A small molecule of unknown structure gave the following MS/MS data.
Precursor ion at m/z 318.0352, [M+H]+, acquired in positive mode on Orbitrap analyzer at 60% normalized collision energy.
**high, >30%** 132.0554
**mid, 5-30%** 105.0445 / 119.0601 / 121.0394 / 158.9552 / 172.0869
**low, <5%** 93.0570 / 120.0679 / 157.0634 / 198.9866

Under [M+H]+, neutral M equals 318.0352 - 1.0073 = 317.0279 Da.
Elemental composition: C13H12BrN5, +1.0 ppm, RDBE 10.
Diagnostic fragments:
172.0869 C10H10N3+, loss of C3H3BrN2
158.9552 C4H4BrN2+, loss of C9H9N3
132.0554 C7H6N3+, loss of C6H7BrN2
119.0601 C7H7N2+, loss of C6H6BrN3
105.0445 C6H5N2+, loss of C7H8BrN3
Spectrum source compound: N#Cc1ccc(N2CC(Cn3cc(Br)cn3)C2)nc1, C13H12BrN5.
